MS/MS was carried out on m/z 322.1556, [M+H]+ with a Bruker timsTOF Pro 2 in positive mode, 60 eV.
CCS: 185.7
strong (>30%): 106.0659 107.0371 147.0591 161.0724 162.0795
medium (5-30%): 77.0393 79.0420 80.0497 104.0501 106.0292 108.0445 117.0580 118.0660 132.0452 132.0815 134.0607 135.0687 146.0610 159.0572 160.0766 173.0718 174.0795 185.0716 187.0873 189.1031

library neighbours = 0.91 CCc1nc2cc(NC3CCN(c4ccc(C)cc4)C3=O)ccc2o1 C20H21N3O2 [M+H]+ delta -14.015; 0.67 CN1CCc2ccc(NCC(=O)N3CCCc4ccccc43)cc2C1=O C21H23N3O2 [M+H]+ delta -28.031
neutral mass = 321.1477
formula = C19H19N3O2
fragments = 162.0795 C9H10N2O+, 161.0724 C9H9N2O+, 106.0659 C7H8N+
smiles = CCc1nc2cc(NC3CCN(c4ccccc4)C3=O)ccc2o1
